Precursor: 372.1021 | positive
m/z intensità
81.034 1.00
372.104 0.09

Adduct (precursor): [M+H]+
Which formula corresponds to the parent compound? C18H17N3O4S
Formula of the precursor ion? C18H18N3O4S+
RDB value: 12
Please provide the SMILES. COc1cccc(-c2nnc(SC3CCOC3=O)n2Cc2ccco2)c1
Q: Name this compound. 3-({4-[(furan-2-yl)methyl]-5-(3-methoxyphenyl)-4H-1,2,4-triazol-3-yl}sulfanyl)oxolan-2-one
MS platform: Bruker timsTOF Pro 2
CE: stepped 20/40/60 eV
Collision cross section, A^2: 183.5
